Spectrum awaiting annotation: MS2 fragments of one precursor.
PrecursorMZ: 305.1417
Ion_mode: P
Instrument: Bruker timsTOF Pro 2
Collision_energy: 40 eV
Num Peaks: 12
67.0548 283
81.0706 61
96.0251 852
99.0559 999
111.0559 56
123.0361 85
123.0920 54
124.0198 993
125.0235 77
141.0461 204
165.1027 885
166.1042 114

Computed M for [M+H]+: 305.1417 - 1.0073 = 304.1344
Mass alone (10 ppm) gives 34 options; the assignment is C15H17FN4O2, error +2.9 ppm, RDBE 9.
Candidate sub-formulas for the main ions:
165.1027 C9H13N2O+, loss of C6H5FN2O
124.0198 C6H3FNO+, loss of C9H15N3O
99.0559 C4H7N2O+, loss of C11H11FN2O
96.0251 C5H3FN+, loss of C10H15N3O2
67.0548 C5H7+, loss of C10H11FN4O2
Annotation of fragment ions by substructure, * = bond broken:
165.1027 *C1CCC(Cc2nnc(C)o2)C1
124.0198 *C(=O)c1ncccc1F
99.0559 *Cc1nnc(C)o1
96.0251 *c1ncccc1F
These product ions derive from Cc1nnc(CC2CCC(NC(=O)c3ncccc3F)C2)o1, molecular formula C15H17FN4O2.
